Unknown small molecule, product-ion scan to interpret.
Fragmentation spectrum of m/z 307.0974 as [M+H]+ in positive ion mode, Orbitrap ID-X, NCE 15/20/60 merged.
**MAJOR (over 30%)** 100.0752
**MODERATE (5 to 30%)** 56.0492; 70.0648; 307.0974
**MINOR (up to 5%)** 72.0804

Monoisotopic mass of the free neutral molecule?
306.0899
Precursor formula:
C12H15N6O2S+
Note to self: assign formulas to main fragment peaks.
100.0752 C5H10NO+, 70.0648 C4H8N+, 56.0492 C3H6N+
What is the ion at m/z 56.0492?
C3H6N+
What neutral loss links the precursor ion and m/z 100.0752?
C7H5N5OS
Hallmark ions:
100.0752 = methylene-morpholinium
Molecular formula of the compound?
C12H14N6O2S
Calculate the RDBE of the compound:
9
Annotated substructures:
tertiary amine; morpholine
Proposed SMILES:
Cc1cc(-c2nn3c(CN4CCOCC4)nnc3s2)no1
